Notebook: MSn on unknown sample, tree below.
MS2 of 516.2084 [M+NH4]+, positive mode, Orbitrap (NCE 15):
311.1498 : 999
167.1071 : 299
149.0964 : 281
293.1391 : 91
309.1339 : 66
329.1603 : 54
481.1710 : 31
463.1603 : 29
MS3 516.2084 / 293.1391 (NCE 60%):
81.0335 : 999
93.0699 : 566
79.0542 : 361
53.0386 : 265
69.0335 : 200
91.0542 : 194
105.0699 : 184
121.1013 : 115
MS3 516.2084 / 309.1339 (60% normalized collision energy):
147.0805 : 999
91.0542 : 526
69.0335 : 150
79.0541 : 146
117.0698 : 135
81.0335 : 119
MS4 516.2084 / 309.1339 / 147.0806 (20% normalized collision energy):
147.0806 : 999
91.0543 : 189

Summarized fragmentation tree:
C23H34NO12+, minus C7H13NO7 gives C16H21O5+
C23H34NO12+, minus C7H13NO6 gives C16H21O6+, minus C6H10O5 gives C10H11O+
Q: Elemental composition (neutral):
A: C23H30O12
Q: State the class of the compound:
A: Hydrolyzable tannins
Q: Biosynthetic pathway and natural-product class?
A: Shikimates and Phenylpropanoids; Phenolic acids (C6-C1); Gallotannins
Q: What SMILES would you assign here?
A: CC(C)(O)C1CC=C(C(=O)OCC2OC(Oc3cc(C(=O)O)cc(O)c3O)C(O)C(O)C2O)CC1
Q: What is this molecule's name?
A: cypellocarpin A
